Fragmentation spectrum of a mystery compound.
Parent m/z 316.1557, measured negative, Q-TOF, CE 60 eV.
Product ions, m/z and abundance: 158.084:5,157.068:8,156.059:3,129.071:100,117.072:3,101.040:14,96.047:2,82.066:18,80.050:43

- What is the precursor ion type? [M-H]-
- Assigned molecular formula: C18H23NO4
- Structure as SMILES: C1(COC)(C(=O)O)CCCN1C(=O)CCC=Cc1ccccc1
